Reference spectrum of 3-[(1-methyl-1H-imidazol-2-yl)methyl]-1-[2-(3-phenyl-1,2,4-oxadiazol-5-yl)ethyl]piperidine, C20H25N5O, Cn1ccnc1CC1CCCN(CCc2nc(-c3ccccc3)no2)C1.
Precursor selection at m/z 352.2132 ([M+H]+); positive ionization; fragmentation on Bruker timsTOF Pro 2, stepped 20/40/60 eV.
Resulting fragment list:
#1 95.0611 = 6 "C5H7N2+"
#2 96.0812 = 15 "C6H10N+"
#3 110.0967 = 56 "C7H12N+"
#4 121.0782 = 7 "C7H9N2+"
#5 135.0939 = 6 "C8H11N2+"
#6 180.1498 = 4 "C10H18N3+"
#7 181.1570 = 4
#8 192.1519 = 100 "C11H18N3+"
#9 352.2125 = 65 "C20H26N5O+"
